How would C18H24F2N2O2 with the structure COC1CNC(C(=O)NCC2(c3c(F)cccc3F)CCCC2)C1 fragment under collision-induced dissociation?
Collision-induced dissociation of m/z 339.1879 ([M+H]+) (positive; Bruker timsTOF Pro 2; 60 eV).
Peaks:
• 127.0362 — 100
• 68.0501 — 44
• 100.0761 — 40
• 153.0516 — 16
• 133.0453 — 6
• 141.0516 — 4
• 151.0353 — 3
• 107.0295 — 2
CCS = 179.7
